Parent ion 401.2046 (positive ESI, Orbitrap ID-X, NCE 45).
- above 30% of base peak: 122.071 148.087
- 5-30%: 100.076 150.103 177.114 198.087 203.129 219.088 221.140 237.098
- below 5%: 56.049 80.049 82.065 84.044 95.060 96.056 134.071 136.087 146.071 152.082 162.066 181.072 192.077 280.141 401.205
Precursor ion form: [M+H]+. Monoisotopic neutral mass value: 400.1971. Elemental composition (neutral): C18H24N8O3. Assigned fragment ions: 221.140 C11H17N4O+, 148.087 C8H10N3+, 122.071 C6H8N3+. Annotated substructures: alcohol; tertiary amine; piperazine; imidazole; pyrimidine. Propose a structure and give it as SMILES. Cn1c(=O)c2c(ncn2CC(O)CN2CCN(c3ncccn3)CC2)n(C)c1=O. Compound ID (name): 7-{2-hydroxy-3-[4-(2-pyrimidinyl)-1-piperazinyl]propyl}-1,3-dimethyl-3,7-dihydro-1H-purine-2,6-dione.
